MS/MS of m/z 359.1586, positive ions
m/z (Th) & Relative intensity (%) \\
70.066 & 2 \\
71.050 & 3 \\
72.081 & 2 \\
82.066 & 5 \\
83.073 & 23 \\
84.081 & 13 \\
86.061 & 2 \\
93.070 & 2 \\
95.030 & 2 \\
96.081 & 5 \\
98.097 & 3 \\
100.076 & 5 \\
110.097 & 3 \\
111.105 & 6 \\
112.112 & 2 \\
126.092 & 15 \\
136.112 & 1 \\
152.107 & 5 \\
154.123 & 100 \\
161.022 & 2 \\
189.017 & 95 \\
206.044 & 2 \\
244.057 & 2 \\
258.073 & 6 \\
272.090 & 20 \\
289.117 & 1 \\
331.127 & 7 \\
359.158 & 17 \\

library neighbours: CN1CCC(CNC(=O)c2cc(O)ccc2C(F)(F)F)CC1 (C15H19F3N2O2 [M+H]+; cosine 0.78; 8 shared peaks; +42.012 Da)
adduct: [M+H]+
formula: C17H21F3N2O3
diagnostic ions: 84.081 = tetrahydropyridinium (piperidine type)
rdbe: 7
smiles: C1CC(N2CCC(NC(=O)c3ccc(OC(F)(F)F)cc3)CC2)CO1
name: N-[1-(oxolan-3-yl)piperidin-4-yl]-4-(trifluoromethoxy)benzamide
instrument: Bruker timsTOF Pro 2
collision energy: 40 eV
ccs: 183.3
